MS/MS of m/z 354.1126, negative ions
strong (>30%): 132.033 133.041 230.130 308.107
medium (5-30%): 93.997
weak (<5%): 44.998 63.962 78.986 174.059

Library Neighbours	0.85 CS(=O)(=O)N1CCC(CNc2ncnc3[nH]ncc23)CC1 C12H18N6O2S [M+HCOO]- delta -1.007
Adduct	[M+HCOO]-
Formula	C14H19N3O3S
Fragments	308.107 C14H18N3O3S-, 230.130 C13H16N3O-, 133.041 C7H5N2O-, 132.033 C7H4N2O-, 93.997 CH4NO2S-
Smiles	CS(=O)(=O)N1CCC(CNc2nc3ccccc3o2)CC1
Instrument	Orbitrap ID-X, MSn scans merged into one pseudo-MS2
Collision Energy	merged NCE 15/20/40/60
